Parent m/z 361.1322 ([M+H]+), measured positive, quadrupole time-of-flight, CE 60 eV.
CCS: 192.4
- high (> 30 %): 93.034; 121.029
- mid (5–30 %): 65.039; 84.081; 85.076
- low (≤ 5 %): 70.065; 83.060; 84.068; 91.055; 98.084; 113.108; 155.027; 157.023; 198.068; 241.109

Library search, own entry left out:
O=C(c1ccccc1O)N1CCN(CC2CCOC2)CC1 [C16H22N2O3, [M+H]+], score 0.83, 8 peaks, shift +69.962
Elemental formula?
C19H21ClN2O3
What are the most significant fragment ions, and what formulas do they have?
121.029 C7H5O2+, 113.108 C6H13N2+, 93.034 C6H5O+, 85.076 C4H9N2+, 84.081 C5H10N+, 70.065 C4H8N+, 65.039 C5H5+
Annotation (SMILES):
O=C(c1ccccc1O)N1CCN(CCOc2ccc(Cl)cc2)CC1
